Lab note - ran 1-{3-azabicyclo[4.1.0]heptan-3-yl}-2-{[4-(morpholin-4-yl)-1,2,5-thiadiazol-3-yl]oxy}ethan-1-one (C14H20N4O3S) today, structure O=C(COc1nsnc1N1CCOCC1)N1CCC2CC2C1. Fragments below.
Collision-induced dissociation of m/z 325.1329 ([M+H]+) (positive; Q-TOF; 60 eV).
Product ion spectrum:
Mz 200.050 Int 11 C7H10N3O2S+ / Mz 182.040 Int 8 C7H8N3OS+ / Mz 172.055 Int 21 C6H10N3OS+ / Mz 172.018 Int 7 / Mz 170.039 Int 5 C6H8N3OS+ / Mz 156.023 Int 6 C5H6N3OS+ / Mz 154.062 Int 6 / Mz 144.023 Int 100 C4H6N3OS+ / Mz 142.008 Int 6 C4H4N3OS+ / Mz 129.000 Int 5 / Mz 113.072 Int 8 / Mz 96.082 Int 13 C6H10N+ / Mz 95.025 Int 6 / Mz 94.041 Int 5 / Mz 90.002 Int 10 / Mz 82.066 Int 37 C5H8N+ / Mz 81.071 Int 10 C6H9+ / Mz 80.053 Int 9 / Mz 79.055 Int 14 C6H7+ / Mz 77.040 Int 6 C6H5+
Collision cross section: 171.3
